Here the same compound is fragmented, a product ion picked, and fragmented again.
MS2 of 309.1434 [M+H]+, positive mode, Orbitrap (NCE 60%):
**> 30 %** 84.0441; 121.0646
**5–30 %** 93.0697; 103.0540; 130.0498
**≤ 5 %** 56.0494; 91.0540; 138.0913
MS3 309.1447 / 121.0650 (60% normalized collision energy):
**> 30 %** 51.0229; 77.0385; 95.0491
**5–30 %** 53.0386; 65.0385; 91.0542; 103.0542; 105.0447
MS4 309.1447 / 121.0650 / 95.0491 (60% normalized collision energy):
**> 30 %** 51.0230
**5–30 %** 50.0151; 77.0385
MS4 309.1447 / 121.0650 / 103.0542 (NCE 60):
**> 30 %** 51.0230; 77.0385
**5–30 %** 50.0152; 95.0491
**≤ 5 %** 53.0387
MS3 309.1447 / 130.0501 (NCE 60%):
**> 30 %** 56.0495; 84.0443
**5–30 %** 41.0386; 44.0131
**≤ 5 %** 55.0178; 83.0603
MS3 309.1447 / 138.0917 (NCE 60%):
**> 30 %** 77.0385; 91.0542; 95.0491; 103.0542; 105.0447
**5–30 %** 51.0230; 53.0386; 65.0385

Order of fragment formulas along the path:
C15H21N2O5+, minus C7H12N2O4 gives C8H9O+, minus C2H2 gives C6H7O+
C15H21N2O5+, minus C7H12N2O4 gives C8H9O+, minus H2O gives C8H7+
C15H21N2O5+, minus C10H13NO2 gives C5H8NO3+
C15H21N2O5+, minus C7H9NO4 gives C8H12NO+
1. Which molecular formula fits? C15H20N2O5
2. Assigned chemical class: Benzenoids > Phenols > 1-hydroxy-2-unsubstituted benzenoids
3. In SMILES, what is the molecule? C(CCC(=O)O)(NC(C)=O)C(=O)NCCc1ccc(O)cc1
